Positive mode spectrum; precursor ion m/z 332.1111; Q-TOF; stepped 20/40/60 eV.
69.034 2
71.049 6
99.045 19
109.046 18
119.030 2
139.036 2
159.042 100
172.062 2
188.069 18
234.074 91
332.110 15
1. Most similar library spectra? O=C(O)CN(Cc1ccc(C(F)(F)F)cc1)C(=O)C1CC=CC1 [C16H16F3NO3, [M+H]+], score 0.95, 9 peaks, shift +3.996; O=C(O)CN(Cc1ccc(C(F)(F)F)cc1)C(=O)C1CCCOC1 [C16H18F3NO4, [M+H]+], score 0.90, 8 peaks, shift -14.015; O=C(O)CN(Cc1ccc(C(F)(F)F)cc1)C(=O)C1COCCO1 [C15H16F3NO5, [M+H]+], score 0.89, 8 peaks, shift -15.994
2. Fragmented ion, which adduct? [M+H]+
3. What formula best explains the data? C15H16F3NO4
4. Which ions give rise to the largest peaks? 234.074 C10H11F3NO2+; 188.069 C9H9F3N+; 159.042 C8H6F3+; 99.045 C5H7O2+; 71.049 C4H7O+
5. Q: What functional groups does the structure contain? carboxylic acid, amide, benzene ring, trifluoromethyl
6. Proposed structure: N(CC(=O)O)(Cc1ccc(C(F)(F)F)cc1)C(=O)C1CCOC1
7. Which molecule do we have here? 2-[1-(oxolan-3-yl)-N-{[4-(trifluoromethyl)phenyl]methyl}formamido]acetic acid
